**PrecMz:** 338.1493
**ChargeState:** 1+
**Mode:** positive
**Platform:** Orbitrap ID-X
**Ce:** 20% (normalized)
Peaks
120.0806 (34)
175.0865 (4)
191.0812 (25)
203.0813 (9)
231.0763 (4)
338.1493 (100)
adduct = [M+H]+
formula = C19H19N3O3
smiles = CCc1nnc(-c2cccc(OCC(=O)Nc3ccccc3C)c2)o1
